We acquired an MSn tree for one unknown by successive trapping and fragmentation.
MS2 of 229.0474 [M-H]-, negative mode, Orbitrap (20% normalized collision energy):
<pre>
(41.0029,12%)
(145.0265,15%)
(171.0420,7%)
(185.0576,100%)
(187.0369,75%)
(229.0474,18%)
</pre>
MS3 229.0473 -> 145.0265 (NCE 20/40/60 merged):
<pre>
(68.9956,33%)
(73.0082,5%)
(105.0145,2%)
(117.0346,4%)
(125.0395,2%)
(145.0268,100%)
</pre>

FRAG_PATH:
C11H8F3O2- -(C4H4O2)-> C7H4F3-
FORMULA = C11H9F3O2
SMILES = OC(=O)C1(c2cccc(C(F)(F)F)c2)CC1
